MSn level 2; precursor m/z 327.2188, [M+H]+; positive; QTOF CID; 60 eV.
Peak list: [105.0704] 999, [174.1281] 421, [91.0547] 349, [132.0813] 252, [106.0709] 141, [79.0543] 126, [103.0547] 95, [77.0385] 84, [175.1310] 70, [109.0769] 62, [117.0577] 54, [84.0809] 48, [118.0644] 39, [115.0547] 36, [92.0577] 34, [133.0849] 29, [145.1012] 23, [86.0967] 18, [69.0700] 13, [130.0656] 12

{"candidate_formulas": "C17H31N2O2P (-2.4 ppm), C19H26N4O (+2.6 ppm), C9H27FN10S (-3.0 ppm), C18H30O5 (+6.7 ppm), C12H31N4O4P (+9.9 ppm); 20 CHNOPSFCl formulas within 10 ppm", "formula": "C19H26N4O", "fragments": "174.1281 C12H16N+, 132.0813 C9H10N+, 105.0704 C8H9+, 91.0547 C7H7+, 79.0543 C6H7+", "diagnostic_ions": "91.0547 = benzyl/tropylium; 84.0809 = tetrahydropyridinium (piperidine type); 77.0385 = phenyl", "smiles": "Cc1cnn(CCNC(C(=O)N2CCCCC2)c2ccccc2)c1"}
